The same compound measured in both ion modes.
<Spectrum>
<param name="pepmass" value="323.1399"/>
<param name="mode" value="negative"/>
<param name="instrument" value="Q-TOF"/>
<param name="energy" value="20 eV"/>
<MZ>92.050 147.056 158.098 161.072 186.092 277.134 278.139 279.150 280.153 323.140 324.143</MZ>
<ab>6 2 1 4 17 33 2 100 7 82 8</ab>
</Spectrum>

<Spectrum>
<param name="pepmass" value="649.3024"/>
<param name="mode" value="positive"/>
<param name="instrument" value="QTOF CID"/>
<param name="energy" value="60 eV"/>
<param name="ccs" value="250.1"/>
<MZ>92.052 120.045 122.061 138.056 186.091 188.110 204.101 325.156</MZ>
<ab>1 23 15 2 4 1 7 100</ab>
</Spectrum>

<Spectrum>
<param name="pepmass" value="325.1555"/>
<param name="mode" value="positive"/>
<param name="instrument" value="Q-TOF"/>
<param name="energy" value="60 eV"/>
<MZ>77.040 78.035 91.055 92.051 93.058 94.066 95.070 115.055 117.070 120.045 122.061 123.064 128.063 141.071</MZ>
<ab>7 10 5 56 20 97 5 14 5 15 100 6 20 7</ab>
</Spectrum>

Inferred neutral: 324.1472 from 323.1399 as [M-H]-; 324.1476 from 649.3024 as [2M+H]+; 324.1482 from 325.1555 as [M+H]+
Best-fit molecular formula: C19H20N2O3
Annotate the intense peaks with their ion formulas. from the [M+H]+ precursor, 128.063 C10H8+, 122.061 C7H8NO+, 120.045 C7H6NO+, 94.066 C6H8N+, 92.051 C6H6N+
SMILES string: N1(C(=O)c2ccc(C)nc2)CCC(c2ccccc2C(=O)O)CC1
Name: 2-[1-(6-methylpyridine-3-carbonyl)piperidin-4-yl]benzoic acid
